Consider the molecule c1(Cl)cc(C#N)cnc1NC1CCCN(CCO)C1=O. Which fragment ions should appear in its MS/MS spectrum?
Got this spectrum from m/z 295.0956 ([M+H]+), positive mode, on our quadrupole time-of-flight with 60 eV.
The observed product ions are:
70.066 | 0.63 = C4H8N+; 96.081 | 0.14 = C6H10N+; 109.980 | 0.13 = C5HClN+; 114.092 | 0.98 = C6H12NO+; 124.076 | 0.12 = C7H10NO+; 136.991 | 1.00 = C6H2ClN2+; 154.017 | 0.09 = C6H5ClN3+; 166.018 | 0.12 = C7H5ClN3+; 178.018 | 0.11 = C8H5ClN3+; 190.017 | 0.14 = C9H5ClN3+; 191.025 | 0.21
